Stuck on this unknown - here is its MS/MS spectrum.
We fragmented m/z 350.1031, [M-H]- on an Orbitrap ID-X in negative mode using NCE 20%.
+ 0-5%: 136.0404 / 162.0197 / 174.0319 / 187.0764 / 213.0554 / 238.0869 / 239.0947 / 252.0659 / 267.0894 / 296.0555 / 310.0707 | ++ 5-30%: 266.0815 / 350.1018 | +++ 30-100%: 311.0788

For [M-H]- the neutral molecule weighs 350.1031 + 1.0073 = 351.1104.
44 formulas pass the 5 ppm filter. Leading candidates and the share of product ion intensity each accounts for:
C10H15F2N7O5 +0.3 ppm, 100%
C20H17NO5 -0.8 ppm, 100%
C14H18N5O4P +2.1 ppm, 100%
C13H17N7O3S -2.8 ppm, 100%
C13H14FN7O4 +3.5 ppm, 100%
Fragment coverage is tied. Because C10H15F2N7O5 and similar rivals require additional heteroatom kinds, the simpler C20H17NO5 is chosen (-0.8 ppm; RDBE 13).
Major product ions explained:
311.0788 C17H13NO5-, loss of C3H3
266.0815 C16H12NO3-, loss of C4H4O2
239.0947 C15H13NO2-, loss of C5H3O3
238.0869 C15H12NO2-, loss of C5H4O3
187.0764 C12H11O2-, loss of C8H5NO3
162.0197 C8H4NO3-, loss of C12H12O2
Here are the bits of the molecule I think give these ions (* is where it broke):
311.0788 *Oc1ccc(C=CC(=O)Nc2ccccc2C(=O)O)cc1OC
187.0764 *C=Cc1ccc(OCC#C)c(OC)c1
162.0197 *C(=O)Nc1ccccc1C(=O)O
Record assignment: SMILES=c1cc(C=CC(=O)Nc2ccccc2C(=O)O)cc(OC)c1OCC#C; formula=C20H17NO5
